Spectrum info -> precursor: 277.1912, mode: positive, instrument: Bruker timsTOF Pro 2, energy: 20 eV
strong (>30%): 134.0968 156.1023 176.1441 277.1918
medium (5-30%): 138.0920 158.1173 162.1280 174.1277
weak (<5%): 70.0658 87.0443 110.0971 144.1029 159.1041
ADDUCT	[M+H]+
FORMULA	C16H24N2O2
FRAGMENTS	176.1441 C12H18N+; 174.1277 C12H16N+; 162.1280 C11H16N+; 156.1023 C8H14NO2+; 134.0968 C9H12N+
GROUPS	carboxylic acid; tertiary amine; aniline nitrogen; benzene ring
SMILES	CCC1CN(C)c2ccccc2CN1CCCC(=O)O
